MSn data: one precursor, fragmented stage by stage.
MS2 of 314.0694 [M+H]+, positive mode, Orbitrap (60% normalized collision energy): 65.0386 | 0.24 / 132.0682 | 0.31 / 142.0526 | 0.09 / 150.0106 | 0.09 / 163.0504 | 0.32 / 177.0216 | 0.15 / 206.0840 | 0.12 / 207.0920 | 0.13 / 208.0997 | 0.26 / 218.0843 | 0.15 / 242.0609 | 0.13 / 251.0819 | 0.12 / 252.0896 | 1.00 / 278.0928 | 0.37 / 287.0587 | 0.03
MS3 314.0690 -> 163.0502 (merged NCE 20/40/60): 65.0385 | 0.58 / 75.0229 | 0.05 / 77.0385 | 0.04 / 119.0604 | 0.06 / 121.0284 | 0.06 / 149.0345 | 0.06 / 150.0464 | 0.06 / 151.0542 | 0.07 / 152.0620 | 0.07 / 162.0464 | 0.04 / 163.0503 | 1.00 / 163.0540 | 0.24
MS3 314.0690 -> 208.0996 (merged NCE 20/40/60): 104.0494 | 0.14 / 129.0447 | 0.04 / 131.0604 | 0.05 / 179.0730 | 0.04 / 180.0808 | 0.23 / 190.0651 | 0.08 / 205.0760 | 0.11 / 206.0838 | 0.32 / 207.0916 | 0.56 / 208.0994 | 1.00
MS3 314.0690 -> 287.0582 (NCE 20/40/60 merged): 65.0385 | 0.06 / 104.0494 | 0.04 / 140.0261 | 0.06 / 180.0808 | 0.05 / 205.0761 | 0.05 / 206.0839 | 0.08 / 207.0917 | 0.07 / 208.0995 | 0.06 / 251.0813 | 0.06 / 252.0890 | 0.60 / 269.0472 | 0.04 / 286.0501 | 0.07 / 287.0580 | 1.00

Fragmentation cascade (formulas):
C16H13ClN3O2+ -(CHN)-> C15H12ClN2O2+
FORMULA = C16H12ClN3O2
CLASS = Organoheterocyclic compounds > Azoles > Pyrazoles
SMILES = Nc1c(-c2ccc(Cl)cc2)cnn1-c1ccc(C(=O)O)cc1
NAME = 4-[5-amino-4-(4-chlorophenyl)-1H-pyrazol-1-yl]benzoic acid
